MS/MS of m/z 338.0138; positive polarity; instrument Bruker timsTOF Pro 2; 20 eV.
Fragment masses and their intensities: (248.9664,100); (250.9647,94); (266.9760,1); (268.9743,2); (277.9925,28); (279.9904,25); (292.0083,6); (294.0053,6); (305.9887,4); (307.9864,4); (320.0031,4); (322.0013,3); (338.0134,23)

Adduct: [M+H]+
Formula: C13H12BrN3O3
Name: methyl 2-{[1-(4-bromophenyl)-1H-imidazol-4-yl]formamido}acetate
Smiles: COC(=O)CNC(=O)c1cn(-c2ccc(Br)cc2)cn1
